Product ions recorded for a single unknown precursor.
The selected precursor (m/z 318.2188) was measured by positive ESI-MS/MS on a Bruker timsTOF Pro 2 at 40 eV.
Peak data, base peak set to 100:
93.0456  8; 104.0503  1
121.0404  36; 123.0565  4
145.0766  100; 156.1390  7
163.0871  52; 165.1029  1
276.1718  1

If [M+H]+ is correct, the neutral compound is 318.2188 - 1.0073 = 317.2115 Da.
13 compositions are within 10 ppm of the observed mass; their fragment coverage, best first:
C18H27N3O2 +3.8 ppm, 100%
C13H28ClN7 +6.5 ppm, 45%
C11H24FN9O +8.6 ppm, 10%
Note: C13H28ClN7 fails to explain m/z 156.1390, but C18H27N3O2 accounts for it as C9H18NO+.
Since C18H27N3O2 explains more fragment intensity than any rival, it was chosen (+3.8 ppm, RDBE 7).
Here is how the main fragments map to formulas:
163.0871 C9H11N2O+, loss of C9H17NO
156.1390 C9H18NO+, loss of C9H10N2O
145.0766 C9H9N2+, loss of C9H19NO2
123.0565 C6H7N2O+, loss of C12H21NO
121.0404 C6H5N2O+, loss of C12H23NO
93.0456 C5H5N2+, loss of C13H23NO2
Possible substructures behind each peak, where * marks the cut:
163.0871 *C(=O)c1cccnc1NC(C)C
156.1390 *N1CCC2(CC(OCC)C2)C1
123.0565 *Nc1ncccc1C(*)=O
121.0404 *Nc1ncccc1C(*)=O
Confirmed: CCOC1CC2(CCN(C(=O)c3cccnc3NC(C)C)C2)C1 (C18H27N3O2).
